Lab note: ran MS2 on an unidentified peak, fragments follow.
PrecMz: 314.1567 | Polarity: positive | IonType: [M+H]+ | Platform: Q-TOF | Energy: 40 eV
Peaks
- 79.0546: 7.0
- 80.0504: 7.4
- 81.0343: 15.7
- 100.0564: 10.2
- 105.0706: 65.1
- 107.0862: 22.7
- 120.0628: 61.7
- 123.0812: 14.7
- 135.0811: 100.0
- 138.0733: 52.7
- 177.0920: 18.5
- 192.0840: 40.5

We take [M+H]+, so the intact neutral weighs 314.1567 - 1.0073 = 313.1494 Da.
Of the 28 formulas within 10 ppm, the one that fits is C16H21F2NO3 (+1.5 ppm, RDBE 6).
Going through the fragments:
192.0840 C8H12F2NO2+, loss of C8H10O
138.0733 C5H10F2NO+, loss of C11H12O2
120.0628 C5H8F2N+, loss of C11H14O3
105.0706 C5H10FO+, loss of C11H12FNO2
100.0564 C5H7FN+, loss of C11H15FO3
79.0546 C6H7+, loss of C10H15F2NO3
Here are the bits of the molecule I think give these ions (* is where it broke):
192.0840 *CCC(=O)N1CC(F)(F)CC1CO
138.0733 *N1CC(F)(F)CC1CO
120.0628 *CC1CC(F)(F)CN1*
Match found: C16H21F2NO3 / Cc1ccc(OCCC(=O)N2CC(F)(F)CC2CO)cc1C
